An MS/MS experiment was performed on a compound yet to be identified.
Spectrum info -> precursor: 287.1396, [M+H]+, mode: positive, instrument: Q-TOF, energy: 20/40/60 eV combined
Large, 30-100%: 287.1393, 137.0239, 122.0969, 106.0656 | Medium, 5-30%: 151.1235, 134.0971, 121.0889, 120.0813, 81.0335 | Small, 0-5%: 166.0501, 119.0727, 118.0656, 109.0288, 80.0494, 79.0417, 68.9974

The [M+H]+ assignment implies a neutral mass of 287.1396 - 1.0073 = 286.1323 Da.
Note: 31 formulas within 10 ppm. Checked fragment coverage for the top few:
C13H19FN2O4 -2.0 ppm, 99%
C16H18N2O3 +2.0 ppm, 99%
C14H20F2N2S +2.8 ppm, 92%
C10H19N6O2P +5.6 ppm, 62%
C13H22N2O3S -9.8 ppm, 99%
Tie-break: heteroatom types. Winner C16H18N2O3 (+2.0 ppm, RDBE 9); runner-up C13H19FN2O4 needs more element kinds.
Major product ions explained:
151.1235 C9H15N2+, loss of C7H4O3
137.0239 C7H5O3+, loss of C9H14N2
122.0969 C8H12N+, loss of C8H7NO3
106.0656 C7H8N+, loss of C9H11NO3
81.0335 C5H5O+, loss of C11H14N2O2
Note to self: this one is CC(C)(CNC(=O)c1ccc(O)cc1O)c1ccncc1, C16H18N2O3.
